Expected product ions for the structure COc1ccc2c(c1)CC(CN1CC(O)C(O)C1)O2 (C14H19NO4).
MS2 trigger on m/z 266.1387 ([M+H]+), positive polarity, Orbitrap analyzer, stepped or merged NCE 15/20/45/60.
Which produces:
44.049	5
58.065	3
79.054	9
81.070	3
94.041	2
95.049	4
100.075	7
103.054	4
105.033	4
105.070	5
109.065	12
116.070	6
130.086	6
135.080	3
137.060	23
266.139	100
